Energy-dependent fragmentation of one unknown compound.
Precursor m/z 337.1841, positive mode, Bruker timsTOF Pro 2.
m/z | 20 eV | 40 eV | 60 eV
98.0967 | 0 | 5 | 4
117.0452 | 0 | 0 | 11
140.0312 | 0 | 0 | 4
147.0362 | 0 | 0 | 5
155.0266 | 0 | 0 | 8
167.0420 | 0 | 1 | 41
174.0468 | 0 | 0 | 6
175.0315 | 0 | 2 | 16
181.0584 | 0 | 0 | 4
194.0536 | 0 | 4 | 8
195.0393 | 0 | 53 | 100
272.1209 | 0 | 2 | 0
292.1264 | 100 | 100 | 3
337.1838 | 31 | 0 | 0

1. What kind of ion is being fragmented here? [M+H]+
2. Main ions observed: 292.1264 C15H16F2N3O+, 175.0315 C9H4FN2O+, 167.0420 C8H5F2N2+, 117.0452 C7H5N2+
3. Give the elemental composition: C17H22F2N4O
4. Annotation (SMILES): CN(C)CC1CCCCN1C(=O)c1cccc2[nH]c(C(F)F)nc12
